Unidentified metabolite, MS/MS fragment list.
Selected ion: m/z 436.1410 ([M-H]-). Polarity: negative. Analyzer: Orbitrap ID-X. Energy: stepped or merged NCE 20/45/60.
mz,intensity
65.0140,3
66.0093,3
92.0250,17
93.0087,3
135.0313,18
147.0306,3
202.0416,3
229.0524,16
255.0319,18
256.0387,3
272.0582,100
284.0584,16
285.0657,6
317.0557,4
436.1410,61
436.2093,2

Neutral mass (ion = [M-H]-): 436.1410 + 1.0073 = 437.1483 Da.
Of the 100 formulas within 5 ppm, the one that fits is C22H20FN5O4 (-3.8 ppm, RDBE 15).
Candidate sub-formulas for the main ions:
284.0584 C13H7FN5O2-, loss of C9H12O2
272.0582 C15H6N5O-, loss of C7H13FO3
255.0319 C12H4FN4O2-, loss of C10H15NO2
147.0306 C6H3N4O-, loss of C16H16FNO3
135.0313 C5H3N4O-, loss of C17H16FNO3
These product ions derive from c1c(CCNc2ncc3c(=O)n(-c4cccc(F)c4)c(=O)[nH]c3n2)ccc(OC)c1OC, molecular formula C22H20FN5O4.
